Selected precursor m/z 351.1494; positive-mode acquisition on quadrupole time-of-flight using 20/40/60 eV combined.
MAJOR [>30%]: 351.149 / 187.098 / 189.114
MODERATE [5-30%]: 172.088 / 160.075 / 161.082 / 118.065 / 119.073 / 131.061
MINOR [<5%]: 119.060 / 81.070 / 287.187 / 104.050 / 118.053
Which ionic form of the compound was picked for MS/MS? [M+H]+. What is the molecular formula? C16H22N4O3S. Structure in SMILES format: c1nnc(-c2ccccc2NS(=O)(=O)CC2CCCCO2)n1CC.
